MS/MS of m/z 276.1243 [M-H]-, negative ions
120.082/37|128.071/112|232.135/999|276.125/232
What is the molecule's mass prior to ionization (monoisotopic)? 277.1314. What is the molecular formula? C15H19NO4. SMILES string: Cc1cc(C)c(C(=O)O)cc1NC(=O)C1CCOCC1. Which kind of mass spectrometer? Bruker timsTOF Pro 2. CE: stepped 20/40/60 eV. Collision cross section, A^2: 169.8.
